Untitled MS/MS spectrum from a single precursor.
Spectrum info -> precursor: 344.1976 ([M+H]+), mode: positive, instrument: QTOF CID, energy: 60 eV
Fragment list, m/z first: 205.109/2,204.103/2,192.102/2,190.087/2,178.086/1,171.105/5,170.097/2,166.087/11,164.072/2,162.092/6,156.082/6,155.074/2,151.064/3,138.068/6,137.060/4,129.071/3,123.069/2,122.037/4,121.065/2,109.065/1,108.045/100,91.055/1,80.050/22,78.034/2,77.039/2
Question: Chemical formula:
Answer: C19H25N3O3
Question: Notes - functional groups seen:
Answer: amide; methoxy; aniline nitrogen; benzene ring; piperidine
Question: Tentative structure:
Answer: COc1cc(OC)cc(N2CCC(NC(=O)c3cccn3C)CC2)c1
